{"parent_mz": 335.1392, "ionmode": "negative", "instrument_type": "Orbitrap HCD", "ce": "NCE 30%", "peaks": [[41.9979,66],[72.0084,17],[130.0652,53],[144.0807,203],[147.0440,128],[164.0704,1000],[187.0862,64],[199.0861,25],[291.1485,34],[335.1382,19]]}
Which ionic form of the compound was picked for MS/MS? [M-H]-. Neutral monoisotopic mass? 336.1474. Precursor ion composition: C20H19N2O3-. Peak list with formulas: 164.0704 C9H10NO2-; 147.0440 C9H7O2-; 144.0807 C10H10N-. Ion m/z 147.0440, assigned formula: C9H7O2-. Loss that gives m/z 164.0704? C11H9NO. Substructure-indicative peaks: 41.9979 = cyanate. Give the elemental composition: C20H20N2O3. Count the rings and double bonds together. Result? 12. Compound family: Amino acids, peptides, and analogues. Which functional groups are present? carboxylic acid; amide; benzene ring; indole. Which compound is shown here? EiM08-12773. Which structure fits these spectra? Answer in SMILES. Cc1cc2ccccc2n1CC(=O)NC(Cc1ccccc1)C(=O)O.
